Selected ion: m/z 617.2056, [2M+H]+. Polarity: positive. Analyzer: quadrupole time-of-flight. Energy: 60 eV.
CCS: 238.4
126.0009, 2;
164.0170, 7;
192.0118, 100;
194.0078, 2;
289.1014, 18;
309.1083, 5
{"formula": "C15H17FN2O2S", "precursor_ion": "C30H35F2N4O4S2+", "smiles": "Cc1nc(-c2cc(C(=O)N3CCCC(C)(F)C3)co2)cs1", "name": "3-fluoro-3-methyl-1-[5-(2-methyl-1,3-thiazol-4-yl)furan-3-carbonyl]piperidine"}
